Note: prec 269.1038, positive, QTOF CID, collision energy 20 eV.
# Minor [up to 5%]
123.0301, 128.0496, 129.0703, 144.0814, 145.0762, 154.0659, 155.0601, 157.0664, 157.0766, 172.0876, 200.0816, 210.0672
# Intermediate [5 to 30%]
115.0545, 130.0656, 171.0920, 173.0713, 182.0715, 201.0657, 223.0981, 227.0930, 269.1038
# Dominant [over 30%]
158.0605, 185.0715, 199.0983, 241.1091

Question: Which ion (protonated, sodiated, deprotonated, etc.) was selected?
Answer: [M+H]+
Question: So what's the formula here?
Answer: C14H12N4O2
Question: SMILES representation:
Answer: Cc1nc(Cn2nc(-c3ccccc3)ccc2=O)no1
